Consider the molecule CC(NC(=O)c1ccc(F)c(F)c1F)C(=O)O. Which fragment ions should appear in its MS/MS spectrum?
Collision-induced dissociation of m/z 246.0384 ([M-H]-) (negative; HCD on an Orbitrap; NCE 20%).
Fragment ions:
  246.0374,0.18
  182.0414,1.00
  167.0180,0.43
  138.0154,0.69
  131.0107,0.65
  114.0191,0.24
  113.0203,0.19
  41.9981,0.12
